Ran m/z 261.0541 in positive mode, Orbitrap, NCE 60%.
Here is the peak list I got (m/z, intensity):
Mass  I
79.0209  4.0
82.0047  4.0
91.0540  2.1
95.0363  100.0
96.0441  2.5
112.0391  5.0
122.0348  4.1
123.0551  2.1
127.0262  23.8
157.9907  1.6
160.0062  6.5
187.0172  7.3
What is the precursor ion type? [M+H]+
Chemical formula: C9H12N2O5S
Resolved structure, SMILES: CCOc1ccc(S(=O)(=O)NCC(=O)O)cn1
